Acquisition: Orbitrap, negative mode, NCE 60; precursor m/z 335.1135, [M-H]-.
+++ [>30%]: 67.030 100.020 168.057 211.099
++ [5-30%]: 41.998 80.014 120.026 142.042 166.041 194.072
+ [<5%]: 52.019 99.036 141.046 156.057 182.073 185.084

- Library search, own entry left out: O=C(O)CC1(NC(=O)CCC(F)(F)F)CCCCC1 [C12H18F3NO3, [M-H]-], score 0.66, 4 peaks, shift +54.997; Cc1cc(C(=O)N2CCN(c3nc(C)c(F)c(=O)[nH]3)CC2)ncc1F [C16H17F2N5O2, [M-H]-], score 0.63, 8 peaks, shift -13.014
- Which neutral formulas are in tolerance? C13H16F4N4O2 (-0.5 ppm), C18H19ClF2N2 (+0.9 ppm), C9H23F2N4O3PS (+3.3 ppm); 36 CHNOPSFCl formulas within 5 ppm
- Predicted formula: C13H16F4N4O2
- What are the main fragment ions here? 100.020 C4H3FNO-; 52.019 C3H2N-; 41.998 CNO-
- Annotated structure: Cc1nc(N2CCN(C(=O)CCC(F)(F)F)CC2)[nH]c(=O)c1F
